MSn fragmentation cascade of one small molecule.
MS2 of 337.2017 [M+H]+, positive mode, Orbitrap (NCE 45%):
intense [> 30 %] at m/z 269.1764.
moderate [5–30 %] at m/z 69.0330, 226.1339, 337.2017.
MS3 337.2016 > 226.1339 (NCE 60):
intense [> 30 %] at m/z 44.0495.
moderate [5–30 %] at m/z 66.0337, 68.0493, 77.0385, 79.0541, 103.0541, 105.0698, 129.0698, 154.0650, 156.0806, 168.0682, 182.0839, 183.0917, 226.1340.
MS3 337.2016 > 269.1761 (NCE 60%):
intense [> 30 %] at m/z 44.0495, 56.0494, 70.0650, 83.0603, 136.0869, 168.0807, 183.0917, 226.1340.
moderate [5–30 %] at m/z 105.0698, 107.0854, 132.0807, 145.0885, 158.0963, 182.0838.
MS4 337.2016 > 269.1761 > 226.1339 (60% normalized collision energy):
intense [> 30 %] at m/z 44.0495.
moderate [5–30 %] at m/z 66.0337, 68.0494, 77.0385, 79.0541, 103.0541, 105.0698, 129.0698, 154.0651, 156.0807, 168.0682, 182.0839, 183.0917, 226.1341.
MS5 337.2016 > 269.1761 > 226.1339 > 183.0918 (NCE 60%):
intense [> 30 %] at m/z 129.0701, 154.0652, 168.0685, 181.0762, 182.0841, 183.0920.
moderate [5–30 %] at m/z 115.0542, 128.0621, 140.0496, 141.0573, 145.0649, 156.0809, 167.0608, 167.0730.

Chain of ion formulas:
C20H25N4O+ -(C6H9NO)-> C14H16N3+
C20H25N4O+ -(C4H4O)-> C16H21N4+ -(C2H5N)-> C14H16N3+ -(C2H5N)-> C12H11N2+
Elemental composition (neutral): C20H24N4O
Output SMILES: Cc1ccc(-c2ccc(N3CCN(C(=O)C4CC4)CC3)nn2)c(C)c1
